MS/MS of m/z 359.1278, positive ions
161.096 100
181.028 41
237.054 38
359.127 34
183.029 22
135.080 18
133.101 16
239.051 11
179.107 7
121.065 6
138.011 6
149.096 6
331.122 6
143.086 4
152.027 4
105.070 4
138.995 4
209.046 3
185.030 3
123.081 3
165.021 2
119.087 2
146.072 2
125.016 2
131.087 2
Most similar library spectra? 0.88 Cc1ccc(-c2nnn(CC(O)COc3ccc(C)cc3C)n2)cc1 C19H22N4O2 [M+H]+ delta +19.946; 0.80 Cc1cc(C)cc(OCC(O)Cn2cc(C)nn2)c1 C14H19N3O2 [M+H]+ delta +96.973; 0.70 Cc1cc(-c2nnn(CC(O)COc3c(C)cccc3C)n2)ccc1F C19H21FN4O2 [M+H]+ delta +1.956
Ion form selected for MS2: [M+H]+
Possible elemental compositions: C18H19ClN4O2 (+2.4 ppm), C17H27O2PS2 (+4.2 ppm), C14H23N4O3PS (-6.5 ppm); 96 CHNOPSFCl formulas within 10 ppm
So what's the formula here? C18H19ClN4O2
Main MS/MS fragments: 237.054 C10H10ClN4O+, 181.028 C7H6ClN4+, 179.107 C11H15O2+, 161.096 C11H13O+, 149.096 C10H13O+, 135.080 C9H11O+, 133.101 C10H13+, 121.065 C8H9O+
Elucidated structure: Cc1cccc(C)c1OCC(O)Cn1nnc(-c2cccc(Cl)c2)n1
Compound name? 1-[5-(3-chlorophenyl)-2H-1,2,3,4-tetrazol-2-yl]-3-(2,6-dimethylphenoxy)propan-2-ol
Instrument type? Bruker timsTOF Pro 2
CE: 20 eV
CCS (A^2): 190.8
